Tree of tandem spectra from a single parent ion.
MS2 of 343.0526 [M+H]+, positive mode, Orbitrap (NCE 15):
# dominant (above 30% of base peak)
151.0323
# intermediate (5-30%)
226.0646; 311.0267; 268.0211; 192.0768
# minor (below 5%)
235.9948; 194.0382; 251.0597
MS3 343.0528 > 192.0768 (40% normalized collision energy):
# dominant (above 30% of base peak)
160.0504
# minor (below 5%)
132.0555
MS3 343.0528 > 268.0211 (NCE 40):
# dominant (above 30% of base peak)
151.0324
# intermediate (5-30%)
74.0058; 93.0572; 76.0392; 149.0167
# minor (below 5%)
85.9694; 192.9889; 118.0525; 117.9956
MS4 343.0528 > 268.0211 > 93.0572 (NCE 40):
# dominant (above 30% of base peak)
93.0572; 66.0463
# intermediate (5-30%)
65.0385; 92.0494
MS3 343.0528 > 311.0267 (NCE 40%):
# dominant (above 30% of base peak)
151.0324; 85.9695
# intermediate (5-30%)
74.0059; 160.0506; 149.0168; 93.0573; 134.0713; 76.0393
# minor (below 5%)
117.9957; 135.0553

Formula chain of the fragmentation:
C12H15N4O4S2+ -(C3H5NO2S2)-> C9H10N3O2+
C12H15N4O4S2+ -(C2H5NO2)-> C10H10N3O2S2+ -(C4H3N2O2S2)-> C6H7N+
C12H15N4O4S2+ -(CH4O)-> C11H11N4O3S2+
FORMULA: C12H14N4O4S2
SMILES: c1ccc(NC(S)=NC(=O)OC)c(NC(S)=NC(=O)OC)c1
